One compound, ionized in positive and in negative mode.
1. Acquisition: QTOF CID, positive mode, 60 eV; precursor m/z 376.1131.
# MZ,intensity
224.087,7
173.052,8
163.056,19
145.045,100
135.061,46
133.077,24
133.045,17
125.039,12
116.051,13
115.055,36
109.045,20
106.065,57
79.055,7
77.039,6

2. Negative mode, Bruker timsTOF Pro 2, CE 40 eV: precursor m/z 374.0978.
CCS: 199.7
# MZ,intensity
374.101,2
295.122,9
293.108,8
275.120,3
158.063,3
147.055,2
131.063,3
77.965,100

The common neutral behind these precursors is 375.1058 from 376.1131 as [M+H]+, 375.1051 from 374.0978 as [M-H]-.
Candidate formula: C18H18FN3O3S
What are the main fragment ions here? from the [M+H]+ precursor, 163.056 C10H8FO+; 145.045 C10H6F+; 135.061 C9H8F+; 109.045 C7H6F+; 106.065 C7H8N+
Translate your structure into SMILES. c1(NC(=O)C2CC2c2ccccc2F)ccc2c(c1)N(S(N)(=O)=O)CC2
